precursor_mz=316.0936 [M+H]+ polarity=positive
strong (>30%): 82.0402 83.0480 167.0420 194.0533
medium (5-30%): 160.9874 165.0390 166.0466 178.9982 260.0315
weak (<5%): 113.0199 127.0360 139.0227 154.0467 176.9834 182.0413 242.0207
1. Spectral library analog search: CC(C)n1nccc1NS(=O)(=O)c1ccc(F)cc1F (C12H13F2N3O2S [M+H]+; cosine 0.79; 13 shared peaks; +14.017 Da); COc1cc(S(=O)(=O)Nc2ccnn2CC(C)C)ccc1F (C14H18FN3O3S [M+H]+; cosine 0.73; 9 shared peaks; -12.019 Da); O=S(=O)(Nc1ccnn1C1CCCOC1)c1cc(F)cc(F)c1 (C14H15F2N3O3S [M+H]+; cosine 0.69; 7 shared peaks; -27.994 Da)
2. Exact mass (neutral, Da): 315.0853
3. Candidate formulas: C12H14FN3O6 (-1.1 ppm), C13H15F2N3O2S (+3.2 ppm), C14H18ClNO5 (-3.3 ppm), C12H17N3O5S (-8.2 ppm), C7H16Cl2FN9 (-8.4 ppm); 52 CHNOPSFCl formulas within 10 ppm
4. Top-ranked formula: C13H15F2N3O2S
5. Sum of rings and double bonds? 7
6. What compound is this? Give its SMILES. c1(F)c(F)cccc1S(=O)(=O)Nc1ccnn1C(C)CC
7. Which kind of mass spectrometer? Bruker timsTOF Pro 2
8. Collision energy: 40 eV
9. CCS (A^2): 165.1
